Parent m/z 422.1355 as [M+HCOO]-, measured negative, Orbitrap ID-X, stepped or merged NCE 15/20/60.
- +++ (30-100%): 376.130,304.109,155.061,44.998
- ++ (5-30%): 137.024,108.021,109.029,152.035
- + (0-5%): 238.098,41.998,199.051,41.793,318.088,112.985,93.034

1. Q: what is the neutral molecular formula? C21H19N3O4
2. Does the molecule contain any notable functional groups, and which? amide, benzene ring, pyridine
3. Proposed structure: CC(Oc1ccc2c(c1)OCO2)C(=O)NCc1cccnc1-c1ccncc1
